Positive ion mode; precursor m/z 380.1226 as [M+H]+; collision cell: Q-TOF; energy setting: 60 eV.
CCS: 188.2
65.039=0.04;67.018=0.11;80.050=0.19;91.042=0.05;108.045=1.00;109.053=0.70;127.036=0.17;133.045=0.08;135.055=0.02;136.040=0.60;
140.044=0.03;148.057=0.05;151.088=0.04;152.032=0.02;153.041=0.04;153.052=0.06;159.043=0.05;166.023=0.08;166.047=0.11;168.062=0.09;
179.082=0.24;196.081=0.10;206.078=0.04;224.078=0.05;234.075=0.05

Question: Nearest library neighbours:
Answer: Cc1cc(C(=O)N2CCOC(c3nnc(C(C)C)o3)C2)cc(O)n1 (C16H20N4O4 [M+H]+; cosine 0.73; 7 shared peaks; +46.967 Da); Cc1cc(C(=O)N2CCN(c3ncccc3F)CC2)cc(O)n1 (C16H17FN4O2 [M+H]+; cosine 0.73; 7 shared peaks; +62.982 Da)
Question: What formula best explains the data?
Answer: C18H16F3N3O3
Question: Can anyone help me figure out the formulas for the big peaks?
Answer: 179.082 C9H11N2O2+, 109.053 C6H7NO+, 80.050 C5H6N+
Question: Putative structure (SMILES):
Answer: Cc1cc(C(=O)N2CCNC(=O)C2c2ccc(C(F)(F)F)cc2)cc(O)n1
